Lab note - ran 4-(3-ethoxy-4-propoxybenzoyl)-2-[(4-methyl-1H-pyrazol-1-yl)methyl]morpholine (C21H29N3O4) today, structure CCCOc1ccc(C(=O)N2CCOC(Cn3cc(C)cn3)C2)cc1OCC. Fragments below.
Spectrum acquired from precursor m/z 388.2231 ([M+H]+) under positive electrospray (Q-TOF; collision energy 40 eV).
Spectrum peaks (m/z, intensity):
**small** 109.029
**medium** 207.102
**large** 137.024, 165.055
CCS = 203.0
